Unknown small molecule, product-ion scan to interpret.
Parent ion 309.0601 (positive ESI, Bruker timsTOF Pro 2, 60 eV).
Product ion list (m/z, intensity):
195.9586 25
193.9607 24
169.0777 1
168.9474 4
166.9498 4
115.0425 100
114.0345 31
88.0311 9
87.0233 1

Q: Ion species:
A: [M+H]+
Q: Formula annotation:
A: C14H17BrN2O
Q: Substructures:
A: alcohol, tertiary amine, nitrile, benzene ring, aryl bromide
Q: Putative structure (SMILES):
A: CN(Cc1ccc(C#N)cc1Br)CC(O)C1CC1
